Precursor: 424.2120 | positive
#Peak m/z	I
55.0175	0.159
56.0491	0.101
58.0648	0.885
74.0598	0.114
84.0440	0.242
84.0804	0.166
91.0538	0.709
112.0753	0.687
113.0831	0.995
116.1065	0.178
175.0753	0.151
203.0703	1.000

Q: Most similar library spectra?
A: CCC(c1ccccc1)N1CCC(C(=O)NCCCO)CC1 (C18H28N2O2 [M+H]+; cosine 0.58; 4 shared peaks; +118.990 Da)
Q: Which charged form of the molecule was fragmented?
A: [M+H]+
Q: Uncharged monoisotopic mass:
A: 423.2046
Q: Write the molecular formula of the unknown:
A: C25H29NO5
Q: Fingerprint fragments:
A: 91.0538 = benzyl/tropylium
Q: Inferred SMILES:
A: COCCCNC(=O)C(C)Oc1cc(C)cc2oc(=O)c(Cc3ccccc3)c(C)c12
Q: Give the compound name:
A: 2-[(3-benzyl-4,7-dimethyl-2-oxo-2H-chromen-5-yl)oxy]-N-(3-methoxypropyl)propanamide
Q: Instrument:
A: Orbitrap ID-X
Q: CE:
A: 60% (normalized)
